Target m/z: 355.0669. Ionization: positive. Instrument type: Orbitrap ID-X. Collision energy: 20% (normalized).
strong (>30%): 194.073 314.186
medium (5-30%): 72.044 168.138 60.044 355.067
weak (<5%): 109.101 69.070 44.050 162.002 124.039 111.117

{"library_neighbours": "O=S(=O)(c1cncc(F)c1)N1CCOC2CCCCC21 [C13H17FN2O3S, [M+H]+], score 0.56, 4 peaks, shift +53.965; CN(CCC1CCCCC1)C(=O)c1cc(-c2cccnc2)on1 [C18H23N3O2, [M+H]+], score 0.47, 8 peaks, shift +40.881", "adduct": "[M+H]+", "formula": "C16H16ClFN2O2S", "groups": "sulfonamide; benzene ring; pyridine; pyrrolidine; aryl fluoride; aryl chloride", "smiles": "C1CCN(S(=O)(=O)c2cncc(F)c2)C1Cc1ccccc1Cl"}
